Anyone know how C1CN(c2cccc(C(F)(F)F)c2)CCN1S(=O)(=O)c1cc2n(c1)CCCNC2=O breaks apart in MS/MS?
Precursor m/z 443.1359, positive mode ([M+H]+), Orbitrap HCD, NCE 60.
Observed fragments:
56.0494 <10>
145.0760 <5>
149.0710 <3>
165.0660 <28>
188.0683 <100>
200.0683 <2>
213.0332 <17>
229.0952 <4>
